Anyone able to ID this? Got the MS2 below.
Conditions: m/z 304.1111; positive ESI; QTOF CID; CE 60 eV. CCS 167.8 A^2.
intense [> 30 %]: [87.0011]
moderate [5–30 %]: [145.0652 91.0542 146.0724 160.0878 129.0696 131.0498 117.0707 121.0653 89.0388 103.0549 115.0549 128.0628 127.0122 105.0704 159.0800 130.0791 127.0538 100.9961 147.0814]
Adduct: [M+H]+
Neutral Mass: 303.1041
Precursor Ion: C15H18N3O2S+
Fragments: 145.0652 C10H9O+; 91.0542 C7H7+; 87.0011 C2H3N2S+
Diagnostic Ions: 91.0542 = benzyl/tropylium
Formula: C15H17N3O2S
Rdbe: 9
Groups: amide, methoxy, benzene ring
Smiles: COc1ccc2c(c1)CCCC2CNC(=O)c1cnns1
